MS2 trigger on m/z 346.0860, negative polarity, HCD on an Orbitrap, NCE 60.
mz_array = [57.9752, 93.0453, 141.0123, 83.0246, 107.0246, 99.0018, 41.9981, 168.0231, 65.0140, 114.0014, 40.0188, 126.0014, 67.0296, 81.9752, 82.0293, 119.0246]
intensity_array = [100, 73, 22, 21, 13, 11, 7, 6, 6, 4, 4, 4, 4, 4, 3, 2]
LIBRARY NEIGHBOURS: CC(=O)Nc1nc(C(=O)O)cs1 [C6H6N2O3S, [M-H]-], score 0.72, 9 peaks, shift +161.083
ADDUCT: [M-H]-
FORMULA: C16H17N3O4S
FRAGMENTS: 168.0231 C6H6N3OS-, 141.0123 C5H5N2OS-, 114.0014 C4H4NOS-, 99.0018 C3H3N2S-, 41.9981 CNO-
SMILES: C1COc2cc(OC)ccc2CN1C(=O)c1csc(NC(C)=O)n1
NAME: N-[4-(8-methoxy-2,3,4,5-tetrahydro-1,4-benzoxazepine-4-carbonyl)-1,3-thiazol-2-yl]acetamide
